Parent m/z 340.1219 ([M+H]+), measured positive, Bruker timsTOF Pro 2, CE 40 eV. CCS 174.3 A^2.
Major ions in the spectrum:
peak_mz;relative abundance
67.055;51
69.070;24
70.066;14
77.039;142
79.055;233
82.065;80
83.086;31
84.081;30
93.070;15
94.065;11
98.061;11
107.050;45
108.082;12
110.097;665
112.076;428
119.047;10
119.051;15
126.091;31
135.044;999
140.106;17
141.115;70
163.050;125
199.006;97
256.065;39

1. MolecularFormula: C16H21NO5S
2. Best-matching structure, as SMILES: Cc1ccc(S(=O)(=O)N2CC3(CCC3)OCC2C)cc1C(=O)O
